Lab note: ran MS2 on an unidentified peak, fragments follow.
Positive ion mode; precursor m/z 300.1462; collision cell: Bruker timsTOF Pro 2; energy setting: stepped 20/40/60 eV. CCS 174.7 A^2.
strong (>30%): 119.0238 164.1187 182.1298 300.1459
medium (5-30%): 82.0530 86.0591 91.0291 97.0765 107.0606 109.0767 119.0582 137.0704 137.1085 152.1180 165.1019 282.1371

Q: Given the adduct [M+H]+, what is the neutral mass? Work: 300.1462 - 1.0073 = 299.1389 Da.
10 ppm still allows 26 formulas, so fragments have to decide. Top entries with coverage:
C12H18FN5O3 -1.5 ppm, 100%
C15H17N5O2 +2.3 ppm, 100%
C13H22N3O3P -3.2 ppm, 97%
C12H21N5O2S -8.9 ppm, 100%
Fragment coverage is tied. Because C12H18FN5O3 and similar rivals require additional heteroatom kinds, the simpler C15H17N5O2 is chosen (+2.3 ppm; RDBE 10).
Annotated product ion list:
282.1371 C15H16N5O+, loss of water (H2O)
182.1298 C9H16N3O+, loss of C6H2N2O
165.1019 C9H13N2O+, loss of C6H5N3O
164.1187 C9H14N3+, loss of C6H4N2O2
152.1180 C8H14N3+, loss of C7H4N2O2
119.0238 C6H3N2O+, loss of C9H15N3O
91.0291 C5H3N2+, loss of C10H15N3O2
Observed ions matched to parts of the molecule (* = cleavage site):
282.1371 *CCC(NC(=O)c1c[nH]c(C#N)c1)C(*)c1nccn1CC
182.1298 *NC1CCOC1c1nccn1CC
165.1019 *C1CCOC1c1nccn1CC
119.0238 *C(=O)c1c[nH]c(C#N)c1
The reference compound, CCn1ccnc1C1OCCC1NC(=O)c1c[nH]c(C#N)c1, has the formula C15H17N5O2.
